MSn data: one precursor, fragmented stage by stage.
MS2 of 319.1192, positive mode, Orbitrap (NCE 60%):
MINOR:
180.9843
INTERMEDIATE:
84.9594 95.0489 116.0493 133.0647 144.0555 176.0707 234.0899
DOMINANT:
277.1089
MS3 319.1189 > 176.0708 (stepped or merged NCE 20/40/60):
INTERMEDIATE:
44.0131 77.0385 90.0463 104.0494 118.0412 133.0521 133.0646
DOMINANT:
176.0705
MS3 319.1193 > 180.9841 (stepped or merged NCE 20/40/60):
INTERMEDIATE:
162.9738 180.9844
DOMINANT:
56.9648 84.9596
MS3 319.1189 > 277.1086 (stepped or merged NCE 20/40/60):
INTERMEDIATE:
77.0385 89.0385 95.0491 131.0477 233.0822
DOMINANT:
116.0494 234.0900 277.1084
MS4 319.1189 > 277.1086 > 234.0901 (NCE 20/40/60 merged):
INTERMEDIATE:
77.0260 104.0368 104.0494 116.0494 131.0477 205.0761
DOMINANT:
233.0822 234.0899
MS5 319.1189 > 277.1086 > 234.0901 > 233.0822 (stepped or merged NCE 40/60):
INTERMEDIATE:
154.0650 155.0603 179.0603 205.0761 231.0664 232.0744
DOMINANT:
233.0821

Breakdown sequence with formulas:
C18H15N4O2+ -(C2H2O)-> C16H13N4O+
Q: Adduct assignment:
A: [M+H]+
Q: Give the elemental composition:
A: C18H14N4O2
Q: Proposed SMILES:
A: COc1cccc(-c2cc(=O)n3[nH]c(-c4ccccc4)nc3n2)c1
